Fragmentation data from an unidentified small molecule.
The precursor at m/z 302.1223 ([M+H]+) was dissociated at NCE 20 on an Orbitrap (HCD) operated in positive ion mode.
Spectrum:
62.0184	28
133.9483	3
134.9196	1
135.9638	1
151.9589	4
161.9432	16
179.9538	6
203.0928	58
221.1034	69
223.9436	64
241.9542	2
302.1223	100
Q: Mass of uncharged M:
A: 301.1150
Q: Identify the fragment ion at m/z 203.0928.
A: C10H11N4O+
Q: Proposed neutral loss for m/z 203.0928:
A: C2H4F3N
Q: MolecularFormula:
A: C12H14F3N5O
Q: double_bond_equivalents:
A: 7
Q: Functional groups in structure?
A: amide, pyrazole, trifluoromethyl
Q: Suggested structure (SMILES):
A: Cc1nn(C)c(C)c1-c1cc(C(=O)NCC(F)(F)F)[nH]n1
